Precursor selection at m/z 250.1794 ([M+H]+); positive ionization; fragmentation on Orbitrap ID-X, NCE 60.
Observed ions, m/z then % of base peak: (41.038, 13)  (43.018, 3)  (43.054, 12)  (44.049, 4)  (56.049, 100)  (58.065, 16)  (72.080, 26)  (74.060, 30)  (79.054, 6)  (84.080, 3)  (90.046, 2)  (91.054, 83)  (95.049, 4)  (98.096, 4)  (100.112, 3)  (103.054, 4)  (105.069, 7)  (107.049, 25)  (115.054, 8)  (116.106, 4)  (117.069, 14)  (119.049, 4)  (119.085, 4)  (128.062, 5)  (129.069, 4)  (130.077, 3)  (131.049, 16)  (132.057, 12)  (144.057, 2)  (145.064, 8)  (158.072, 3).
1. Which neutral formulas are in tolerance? C10H24ClN5 (+0.4 ppm), C15H23NO2 (-3.0 ppm), C8H20FN7O (+3.2 ppm)
2. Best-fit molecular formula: C15H23NO2
3. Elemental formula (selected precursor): C15H24NO2+
4. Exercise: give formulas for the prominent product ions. 107.049 C7H7O+, 91.054 C7H7+, 74.060 C3H8NO+, 72.080 C4H10N+, 56.049 C3H6N+
5. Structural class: Benzenoids > Phenol ethers
6. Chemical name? Alprenolol
7. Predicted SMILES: C=CCc1ccccc1OCC(O)CNC(C)C
